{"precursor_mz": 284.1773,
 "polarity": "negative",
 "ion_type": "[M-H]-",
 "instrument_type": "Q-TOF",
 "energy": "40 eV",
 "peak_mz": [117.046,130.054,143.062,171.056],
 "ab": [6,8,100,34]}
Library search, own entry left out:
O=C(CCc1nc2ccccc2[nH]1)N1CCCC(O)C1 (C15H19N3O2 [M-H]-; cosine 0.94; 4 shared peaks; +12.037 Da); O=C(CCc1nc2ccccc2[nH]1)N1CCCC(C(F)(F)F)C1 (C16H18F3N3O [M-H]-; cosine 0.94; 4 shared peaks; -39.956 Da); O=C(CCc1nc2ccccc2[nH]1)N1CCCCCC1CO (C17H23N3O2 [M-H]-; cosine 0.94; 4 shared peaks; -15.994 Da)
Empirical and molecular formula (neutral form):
C17H23N3O
Which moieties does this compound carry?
amide, benzene ring, piperidine, imidazole
Deduced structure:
CCC1CCCCN1C(=O)CCc1nc2ccccc2[nH]1
Annotated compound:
3-(1H-1,3-benzodiazol-2-yl)-1-(2-ethylpiperidin-1-yl)propan-1-one
